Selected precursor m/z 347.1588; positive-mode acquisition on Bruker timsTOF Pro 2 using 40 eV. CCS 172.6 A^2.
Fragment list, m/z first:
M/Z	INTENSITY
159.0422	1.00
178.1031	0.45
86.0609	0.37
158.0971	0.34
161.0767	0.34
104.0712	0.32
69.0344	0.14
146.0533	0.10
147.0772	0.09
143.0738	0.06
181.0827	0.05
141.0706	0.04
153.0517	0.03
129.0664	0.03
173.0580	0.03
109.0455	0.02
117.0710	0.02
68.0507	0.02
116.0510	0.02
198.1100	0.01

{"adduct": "[M+H]+", "neutral_mass": "346.1504", "precursor_ion": "C16H22F3N2O3+", "fragments": "181.0827 C11H11F2+, 178.1031 C11H13FN+, 159.0422 C8H6F3+, 147.0772 C5H11N2O3+, 129.0664 C5H9N2O2+, 104.0712 C4H10NO2+, 86.0609 C4H8NO+, 69.0344 C4H5O+", "formula": "C16H21F3N2O3", "rdbe": "6", "groups": "alcohol; urea; benzene ring; trifluoromethyl", "smiles": "CC(NC(=O)NC1COCC1O)C(C)c1ccccc1C(F)(F)F"}
